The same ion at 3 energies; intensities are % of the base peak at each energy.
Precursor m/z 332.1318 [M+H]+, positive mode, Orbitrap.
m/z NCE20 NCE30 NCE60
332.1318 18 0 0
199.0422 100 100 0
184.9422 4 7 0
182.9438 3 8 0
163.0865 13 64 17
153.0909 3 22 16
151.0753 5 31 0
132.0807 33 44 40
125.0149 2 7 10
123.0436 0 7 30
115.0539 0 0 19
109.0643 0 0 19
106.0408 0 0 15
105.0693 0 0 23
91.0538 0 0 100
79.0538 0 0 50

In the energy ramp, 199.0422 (C9H11O3S+) starts as the base peak and 91.0538 (C7H7+) ends as it.
1. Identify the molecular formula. C18H21NO3S
2. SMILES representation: CCOc1ccc(S(=O)(=O)N2CCc3ccccc3C2)cc1C
